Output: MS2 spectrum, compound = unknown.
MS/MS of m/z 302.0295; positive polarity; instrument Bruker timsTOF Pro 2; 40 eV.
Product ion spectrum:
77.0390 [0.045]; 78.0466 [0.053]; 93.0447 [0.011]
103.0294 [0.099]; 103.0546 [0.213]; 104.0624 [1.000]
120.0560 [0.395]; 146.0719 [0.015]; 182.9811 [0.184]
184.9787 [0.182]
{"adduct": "[M+H]+", "formula": "C14H12BrN3", "smiles": "CC(Nc1ccc(C#N)cn1)c1ccccc1Br", "name": "6-{[1-(2-bromophenyl)ethyl]amino}pyridine-3-carbonitrile"}
